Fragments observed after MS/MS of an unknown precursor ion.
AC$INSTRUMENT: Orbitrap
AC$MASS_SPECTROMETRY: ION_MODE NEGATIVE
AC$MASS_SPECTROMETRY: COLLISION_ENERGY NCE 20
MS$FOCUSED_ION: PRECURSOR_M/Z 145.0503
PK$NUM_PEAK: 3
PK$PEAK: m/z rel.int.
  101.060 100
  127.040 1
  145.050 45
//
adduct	[M-H]-
formula	C6H10O4
rdbe	2
class	Fatty Acyls / Fatty acids and conjugates
smiles	O=C(O)CC(C)(C)C(=O)O
name	2,2-DIMETHYLSUCCINIC ACID
